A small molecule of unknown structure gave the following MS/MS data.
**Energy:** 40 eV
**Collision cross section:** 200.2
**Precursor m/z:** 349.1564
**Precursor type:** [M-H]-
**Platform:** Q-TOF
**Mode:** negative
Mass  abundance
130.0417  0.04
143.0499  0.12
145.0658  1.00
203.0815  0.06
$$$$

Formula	C21H22N2O3
Smiles	CN1C(=O)CCc2cc(C(=O)NC3CCCc4c(O)cccc43)ccc21
Name	N-(5-hydroxy-1,2,3,4-tetrahydronaphthalen-1-yl)-1-methyl-2-oxo-1,2,3,4-tetrahydroquinoline-6-carboxamide
